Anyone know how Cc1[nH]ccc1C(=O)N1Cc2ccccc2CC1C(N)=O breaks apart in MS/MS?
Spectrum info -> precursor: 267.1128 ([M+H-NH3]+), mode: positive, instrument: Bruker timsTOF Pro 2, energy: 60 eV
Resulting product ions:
mzs = np.array([80.0502, 108.0452, 130.0648])
intensities = np.array([131, 999, 53])
